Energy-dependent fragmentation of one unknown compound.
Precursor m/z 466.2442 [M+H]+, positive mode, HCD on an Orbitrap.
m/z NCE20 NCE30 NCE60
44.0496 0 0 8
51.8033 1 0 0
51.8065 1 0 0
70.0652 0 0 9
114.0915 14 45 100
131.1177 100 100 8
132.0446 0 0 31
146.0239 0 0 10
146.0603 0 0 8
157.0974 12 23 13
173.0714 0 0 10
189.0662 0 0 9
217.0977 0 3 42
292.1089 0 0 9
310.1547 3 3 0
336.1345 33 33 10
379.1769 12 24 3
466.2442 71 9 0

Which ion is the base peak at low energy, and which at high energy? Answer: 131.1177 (C6H15N2O+) and 114.0915 (C6H12NO+), respectively.
Formula: C25H31N5O4
Smiles: O=C(NCCN1CCOCC1)Nc1ccc(C(=O)C=Cc2cccc(N3CCOCC3)n2)cc1
